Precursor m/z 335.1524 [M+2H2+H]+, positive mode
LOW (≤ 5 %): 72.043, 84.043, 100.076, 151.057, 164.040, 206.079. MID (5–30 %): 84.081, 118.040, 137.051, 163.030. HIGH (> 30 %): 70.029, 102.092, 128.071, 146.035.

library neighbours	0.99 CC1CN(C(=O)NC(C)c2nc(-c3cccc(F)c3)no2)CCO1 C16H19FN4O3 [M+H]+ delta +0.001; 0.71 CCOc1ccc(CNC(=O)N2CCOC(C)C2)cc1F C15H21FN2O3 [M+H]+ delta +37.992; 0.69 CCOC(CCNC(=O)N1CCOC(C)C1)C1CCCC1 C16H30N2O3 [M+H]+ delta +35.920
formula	C16H18N4O2S
fragments	146.035 C7H4N3O+; 118.040 C6H4N3+; 100.076 C5H10NO+
groups	urea; pyridine; thiazole
smiles	O=C(Nc1nc2c(s1)COCC2)NC(c1ccccn1)C1CC1
instrument	Bruker timsTOF Pro 2
collision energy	40 eV
ccs	181.2
